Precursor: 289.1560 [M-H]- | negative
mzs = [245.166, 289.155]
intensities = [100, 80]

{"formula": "C16H22N2O3", "precursor_ion": "C16H21N2O3-", "fragments": "245.166 C15H21N2O-", "smiles": "NCC(NC(=O)c1ccc(C(=O)O)cc1)C1CCCCC1", "instrument": "Bruker timsTOF Pro 2", "collision_energy": "20 eV", "ccs": "195.6"}
